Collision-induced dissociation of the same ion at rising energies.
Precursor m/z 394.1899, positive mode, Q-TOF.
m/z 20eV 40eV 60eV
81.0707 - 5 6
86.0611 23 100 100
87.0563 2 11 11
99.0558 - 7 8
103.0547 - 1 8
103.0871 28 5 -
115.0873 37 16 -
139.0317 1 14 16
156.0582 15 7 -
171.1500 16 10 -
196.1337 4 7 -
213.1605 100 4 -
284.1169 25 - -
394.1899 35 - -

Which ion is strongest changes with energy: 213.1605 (C11H21N2O2+) at the low end, 86.0611 (C4H8NO+) at the high end.
Adduct: [M+H]+
Fragments: 284.1169 C13H19ClN3O2+; 213.1605 C11H21N2O2+; 171.1500 C9H19N2O+; 156.0582 C8H11ClN+; 139.0317 C8H8Cl+; 115.0873 C5H11N2O+; 87.0563 C3H7N2O+; 86.0611 C4H8NO+
Formula: C20H28ClN3O3
Smiles: CC(=O)N1CCN(C(=O)NCCc2cccc(Cl)c2)CCC12CCOCC2
